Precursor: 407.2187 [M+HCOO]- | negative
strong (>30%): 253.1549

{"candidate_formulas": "C20H30N2O4 (-0.2 ppm), C17H31FN2O5 (-3.3 ppm), C13H27F5N6 (-3.4 ppm), C21H26N6 (-3.9 ppm), C13H27FN8O3 (+4.1 ppm); 17 CHNOPSFCl formulas within 5 ppm", "formula": "C20H30N2O4", "fragments": "253.1549 C13H21N2O3-", "rdbe": "7", "smiles": "CCC(C)C(NC(=O)OCc1ccccc1)C(=O)NC(C=O)CC(C)C", "name": "Z-Ile-Leu-aldehyde", "instrument": "Orbitrap ID-X", "collision_energy": "NCE 20%"}
